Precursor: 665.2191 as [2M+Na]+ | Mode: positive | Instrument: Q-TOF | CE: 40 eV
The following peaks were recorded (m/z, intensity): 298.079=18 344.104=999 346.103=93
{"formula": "C15H19N3O3S"}
